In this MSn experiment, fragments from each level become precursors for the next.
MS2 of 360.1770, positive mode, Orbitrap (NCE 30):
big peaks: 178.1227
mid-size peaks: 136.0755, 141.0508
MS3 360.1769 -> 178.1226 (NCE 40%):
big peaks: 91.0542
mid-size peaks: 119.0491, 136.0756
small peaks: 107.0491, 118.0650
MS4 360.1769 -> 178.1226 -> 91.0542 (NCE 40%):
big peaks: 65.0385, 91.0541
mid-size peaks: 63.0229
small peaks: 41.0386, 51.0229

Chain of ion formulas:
C21H24F2NO2+ -(C10H8F2O)-> C11H16NO+ -(C4H9NO)-> C7H7+
Q: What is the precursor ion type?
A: [M+H-H2O]+
Q: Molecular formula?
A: C21H25F2NO3
Q: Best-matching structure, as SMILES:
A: CC(C)Oc1ccc(C(O)CNC(=O)CC(C)c2ccc(F)cc2F)cc1
